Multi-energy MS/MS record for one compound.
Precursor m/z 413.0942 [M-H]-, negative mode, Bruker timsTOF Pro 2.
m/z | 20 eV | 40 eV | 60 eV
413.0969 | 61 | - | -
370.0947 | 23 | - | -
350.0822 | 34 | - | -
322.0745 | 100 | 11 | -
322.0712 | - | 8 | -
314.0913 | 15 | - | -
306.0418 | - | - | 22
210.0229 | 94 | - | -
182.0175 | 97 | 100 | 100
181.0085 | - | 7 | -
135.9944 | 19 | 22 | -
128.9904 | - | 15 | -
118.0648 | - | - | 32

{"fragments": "370.0947 C17H15ClN6O2-, 128.9904 C6H3ClF-, 118.0648 C8H8N-", "formula": "C19H16ClFN6O2", "smiles": "Cc1c(C(=O)Nc2ccc3c(c2)N(C(N)=O)CC3)nnn1-c1ccc(Cl)cc1F"}
